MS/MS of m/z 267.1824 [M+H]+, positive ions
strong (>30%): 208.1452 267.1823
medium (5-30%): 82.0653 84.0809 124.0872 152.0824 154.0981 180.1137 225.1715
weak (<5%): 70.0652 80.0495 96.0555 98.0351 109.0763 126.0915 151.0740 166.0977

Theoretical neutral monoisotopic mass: 266.1743
Which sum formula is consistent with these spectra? C13H22N4O2
Any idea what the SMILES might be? CC(=O)NC1CCCN(c2noc(C(C)(C)C)n2)C1
Which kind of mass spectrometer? Bruker timsTOF Pro 2
CE: 20/40/60 eV combined
Collision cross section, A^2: 162.1
